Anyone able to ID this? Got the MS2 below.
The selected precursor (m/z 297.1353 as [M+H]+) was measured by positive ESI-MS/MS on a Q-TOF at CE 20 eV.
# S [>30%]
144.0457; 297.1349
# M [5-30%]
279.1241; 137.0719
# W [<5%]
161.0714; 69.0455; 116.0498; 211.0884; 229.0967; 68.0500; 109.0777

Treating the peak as [M+H]+ leaves a neutral of 297.1353 - 1.0073 = 296.1280 Da.
29 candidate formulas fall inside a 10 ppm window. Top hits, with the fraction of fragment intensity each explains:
C13H17FN4O3 -1.5 ppm, 98%
C16H16N4O2 +2.4 ppm, 100%
C14H21N2O3P -3.2 ppm, 98%
C9H13FN10O +7.6 ppm, 100%
Tie-break: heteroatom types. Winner C16H16N4O2 (+2.4 ppm, RDBE 11); runner-up C9H13FN10O needs more element kinds.
Going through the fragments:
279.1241 C16H15N4O+, loss of water (H2O)
161.0714 C9H9N2O+, loss of C7H8N2O
144.0457 C9H6NO+, loss of C7H11N3O
137.0719 C7H9N2O+, loss of C9H8N2O
69.0455 C3H5N2+, loss of C13H12N2O2
Fragment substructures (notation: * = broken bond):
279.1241 *C1CC(NC(=O)c2cccc(CC#N)c2)C1n1cccn1
161.0714 *NC(=O)c1cccc(CC#N)c1
144.0457 *C(=O)c1cccc(CC#N)c1
137.0719 *C1CC(O)C1n1cccn1
Hence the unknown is N#CCc1cccc(C(=O)NC2CC(O)C2n2cccn2)c1, corresponding to C16H16N4O2.
